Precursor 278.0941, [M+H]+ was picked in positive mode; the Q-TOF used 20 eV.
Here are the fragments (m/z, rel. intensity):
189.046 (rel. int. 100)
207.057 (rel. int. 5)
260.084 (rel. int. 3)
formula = C13H12FN3O3
smiles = O=C(O)CCNC(=O)c1cnn(-c2ccccc2F)c1
